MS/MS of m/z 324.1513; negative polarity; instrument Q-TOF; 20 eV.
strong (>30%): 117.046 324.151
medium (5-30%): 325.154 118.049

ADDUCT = [M-H]-
NEUTRAL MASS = 325.1590
FORMULA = C19H20FN3O
FRAGMENTS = 117.046 C7H5N2-
RDBE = 11
GROUPS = amide, benzene ring, imidazole, aryl fluoride
SMILES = CC(C)(C(=O)NCCn1cnc2ccccc21)c1ccc(F)cc1
